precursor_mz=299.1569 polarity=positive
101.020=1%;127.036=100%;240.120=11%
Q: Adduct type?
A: [M+H]+
Q: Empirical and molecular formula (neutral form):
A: C15H20F2N2O2
Q: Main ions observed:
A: 240.120 C13H16F2NO+, 127.036 C7H5F2+
Q: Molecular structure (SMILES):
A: CNC(=O)C1(COC)CCCN1Cc1ccc(F)c(F)c1
Q: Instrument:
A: Bruker timsTOF Pro 2
Q: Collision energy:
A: 40 eV
Q: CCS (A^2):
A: 166.2
